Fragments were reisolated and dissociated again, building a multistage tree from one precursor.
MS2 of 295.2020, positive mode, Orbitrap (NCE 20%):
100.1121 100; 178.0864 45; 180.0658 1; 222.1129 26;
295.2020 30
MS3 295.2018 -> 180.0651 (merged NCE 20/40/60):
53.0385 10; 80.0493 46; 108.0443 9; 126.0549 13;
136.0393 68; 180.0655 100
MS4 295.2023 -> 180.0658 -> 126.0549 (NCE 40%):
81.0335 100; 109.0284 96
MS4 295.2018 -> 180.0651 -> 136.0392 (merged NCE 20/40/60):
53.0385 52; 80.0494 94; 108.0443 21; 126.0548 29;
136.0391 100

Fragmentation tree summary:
C16H27N2O3+ -(C7H17N)-> C9H10NO3+ -(C3H2O)-> C6H8NO2+
C16H27N2O3+ -(C7H17N)-> C9H10NO3+ -(C2H4O)-> C7H6NO2+
{"adduct": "[M+H]+", "formula": "C16H26N2O3", "class": "Benzene and substituted derivatives / Benzoic acids and derivatives", "smiles": "CCCOc1ccc(C(=O)OCCN(CC)CC)cc1N", "name": "proparacaine"}
